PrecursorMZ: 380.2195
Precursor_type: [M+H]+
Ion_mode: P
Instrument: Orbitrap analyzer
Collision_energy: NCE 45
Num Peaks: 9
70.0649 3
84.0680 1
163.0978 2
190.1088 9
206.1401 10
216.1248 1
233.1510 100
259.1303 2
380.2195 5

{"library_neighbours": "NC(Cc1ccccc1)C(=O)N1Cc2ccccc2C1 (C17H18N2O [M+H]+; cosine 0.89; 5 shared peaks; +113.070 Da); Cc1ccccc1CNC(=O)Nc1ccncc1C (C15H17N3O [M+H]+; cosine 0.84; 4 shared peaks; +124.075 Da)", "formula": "C20H25N7O", "fragments": "233.1510 C11H17N6+, 206.1401 C10H16N5+, 190.1088 C9H12N5+, 70.0649 C4H8N+", "name": "4-{3-ETHYL-[1,2,4]TRIAZOLO[4,3-B]PYRIDAZIN-7-YL}-N-(4-ETHYLPHENYL)PIPERAZINE-1-CARBOXAMIDE", "smiles": "N(C(=O)N1CCN(c2cnn3c(CC)nnc3c2)CC1)c1ccc(CC)cc1"}
